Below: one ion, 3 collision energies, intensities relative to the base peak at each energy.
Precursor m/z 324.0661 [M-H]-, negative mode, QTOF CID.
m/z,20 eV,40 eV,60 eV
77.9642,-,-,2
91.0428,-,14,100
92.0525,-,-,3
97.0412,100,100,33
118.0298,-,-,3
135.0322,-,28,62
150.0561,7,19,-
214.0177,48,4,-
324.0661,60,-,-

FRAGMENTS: 214.0177 C8H8NO4S-, 97.0412 C4H5N2O-
FORMULA: C13H15N3O5S
SMILES: COC(=O)c1ccc(S(=O)(=O)NCCc2nc(C)no2)cc1
